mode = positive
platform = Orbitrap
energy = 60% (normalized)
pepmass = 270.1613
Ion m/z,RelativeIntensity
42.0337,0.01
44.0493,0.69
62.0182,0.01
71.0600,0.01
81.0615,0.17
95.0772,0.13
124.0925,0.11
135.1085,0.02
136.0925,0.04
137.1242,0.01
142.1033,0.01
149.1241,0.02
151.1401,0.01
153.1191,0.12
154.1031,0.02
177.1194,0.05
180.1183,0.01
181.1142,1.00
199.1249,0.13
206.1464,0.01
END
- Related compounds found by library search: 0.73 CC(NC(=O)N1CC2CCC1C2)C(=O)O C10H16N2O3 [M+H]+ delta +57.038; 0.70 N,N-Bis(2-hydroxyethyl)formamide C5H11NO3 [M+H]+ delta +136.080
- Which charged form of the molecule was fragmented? [M+H-H2O]+
- Which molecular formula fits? C11H22BN3O5
- How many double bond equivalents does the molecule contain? 3
- Annotated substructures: carboxylic acid; amide; primary amine; pyrrolidine
- Structure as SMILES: C1C(CCCB(O)O)C(N)(C(=O)O)CN1C(=O)C(C)N
- Proposed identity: Numidargistat
